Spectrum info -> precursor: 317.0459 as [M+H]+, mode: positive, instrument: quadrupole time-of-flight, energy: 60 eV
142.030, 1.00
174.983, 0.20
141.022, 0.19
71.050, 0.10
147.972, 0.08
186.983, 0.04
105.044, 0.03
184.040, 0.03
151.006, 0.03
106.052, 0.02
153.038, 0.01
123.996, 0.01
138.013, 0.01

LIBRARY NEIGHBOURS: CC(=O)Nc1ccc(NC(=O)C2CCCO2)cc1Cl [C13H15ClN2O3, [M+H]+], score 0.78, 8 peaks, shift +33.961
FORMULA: C13H14Cl2N2O3
FRAGMENTS: 186.983 C7H5Cl2N2+, 174.983 C6H5Cl2N2+, 141.022 C6H6ClN2+, 71.050 C4H7O+
SMILES: C1COC(C(=O)Nc2c(Cl)cc(NC(C)=O)cc2Cl)C1
NAME: (2R)-N-(2,6-dichloro-4-acetamidophenyl)oxolane-2-carboxamide
